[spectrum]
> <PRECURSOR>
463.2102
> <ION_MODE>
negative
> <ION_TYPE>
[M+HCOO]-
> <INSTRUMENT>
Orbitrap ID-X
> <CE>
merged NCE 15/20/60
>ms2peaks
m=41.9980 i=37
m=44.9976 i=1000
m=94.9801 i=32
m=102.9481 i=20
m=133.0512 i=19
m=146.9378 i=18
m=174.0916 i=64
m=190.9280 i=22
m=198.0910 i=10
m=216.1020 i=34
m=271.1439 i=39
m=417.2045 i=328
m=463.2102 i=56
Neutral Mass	418.2117
Diagnostic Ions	41.9980 = cyanate
Formula	C23H26N6O2
Smiles	C1(=O)CCCN1c1cc(C(=O)NC2CCN(c3nnc4ccccn34)CC2)ccc1C
Name	4-METHYL-3-(2-OXOPYRROLIDIN-1-YL)-N-(1-{[1,2,4]TRIAZOLO[4,3-A]PYRIDIN-3-YL}PIPERIDIN-4-YL)BENZAMIDE
